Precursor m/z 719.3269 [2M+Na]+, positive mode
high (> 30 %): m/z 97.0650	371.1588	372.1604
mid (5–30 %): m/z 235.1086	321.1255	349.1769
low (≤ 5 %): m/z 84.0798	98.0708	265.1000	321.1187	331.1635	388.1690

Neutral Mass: 348.1685
Formula: C18H24N2O5
Smiles: COC(=O)c1ccc(C(=O)N2CC(C)(C)OC3(CCCOC3)C2)nc1
Instrument: Bruker timsTOF Pro 2
Collision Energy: 60 eV
Ccs: 270.3
